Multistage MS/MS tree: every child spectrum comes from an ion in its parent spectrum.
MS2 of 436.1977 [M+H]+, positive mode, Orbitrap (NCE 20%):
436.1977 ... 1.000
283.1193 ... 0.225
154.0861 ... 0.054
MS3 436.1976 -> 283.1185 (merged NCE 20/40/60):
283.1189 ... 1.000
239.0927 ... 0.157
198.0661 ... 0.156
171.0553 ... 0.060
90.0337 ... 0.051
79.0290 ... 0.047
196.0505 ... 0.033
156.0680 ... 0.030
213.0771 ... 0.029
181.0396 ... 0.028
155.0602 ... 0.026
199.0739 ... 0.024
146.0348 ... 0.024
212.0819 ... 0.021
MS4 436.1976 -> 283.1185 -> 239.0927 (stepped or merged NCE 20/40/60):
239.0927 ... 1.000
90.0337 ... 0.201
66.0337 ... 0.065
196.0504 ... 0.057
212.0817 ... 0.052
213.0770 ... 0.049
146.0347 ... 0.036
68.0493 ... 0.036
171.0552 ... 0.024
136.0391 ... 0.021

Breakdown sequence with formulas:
C23H26N5O4+ -(C8H11NO2)-> C15H15N4O2+ -(C2H4O)-> C13H11N4O+
formula	C23H25N5O4
smiles	COc1cc(NC(=O)Nc2cccc(-c3ccc(N4CCOCC4)nn3)c2)cc(OC)c1
name	3-(3,5-DIMETHOXYPHENYL)-1-{3-[6-(MORPHOLIN-4-YL)PYRIDAZIN-3-YL]PHENYL}UREA
